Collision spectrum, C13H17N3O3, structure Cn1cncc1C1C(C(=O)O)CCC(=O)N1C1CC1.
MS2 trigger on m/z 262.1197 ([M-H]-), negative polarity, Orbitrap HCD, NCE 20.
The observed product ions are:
[57.0341, 3] = C3H5O-,
[67.0296, 2] = C3H3N2-,
[81.0454, 4] = C4H5N2-,
[119.0610, 13] = C7H7N2-,
[135.0922, 9] = C8H11N2-,
[218.1290, 100] = C12H16N3O-,
[262.1188, 99] = C13H16N3O3-
